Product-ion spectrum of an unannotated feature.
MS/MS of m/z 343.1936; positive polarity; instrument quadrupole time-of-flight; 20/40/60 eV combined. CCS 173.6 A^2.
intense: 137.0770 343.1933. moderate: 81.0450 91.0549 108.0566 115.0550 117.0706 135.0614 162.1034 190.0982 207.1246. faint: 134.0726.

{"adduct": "[M+H]+", "formula": "C19H23FN4O", "smiles": "Cc1ccc(C(C)NC(=O)C2CCN(c3cnccn3)CC2)cc1F"}
